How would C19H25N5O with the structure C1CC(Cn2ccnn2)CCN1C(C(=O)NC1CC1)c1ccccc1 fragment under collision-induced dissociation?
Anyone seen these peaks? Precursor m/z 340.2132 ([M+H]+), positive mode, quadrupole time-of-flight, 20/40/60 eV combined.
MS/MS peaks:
91.055:21[C7H7+] 98.097:44[C6H12N+] 103.055:21[C8H7+] 118.066:6[C8H8N+] 127.055:5[C10H7+] 128.062:13[C10H8+] 129.070:25[C10H9+] 135.081:4 146.097:37[C10H12N+] 158.097:20[C11H12N+] 186.128:20[C13H16N+] 188.144:5[C13H18N+] 255.161:27[C15H19N4+] 271.181:100[C17H23N2O+] 340.214:37[C19H26N5O+]
CCS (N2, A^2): 186.1
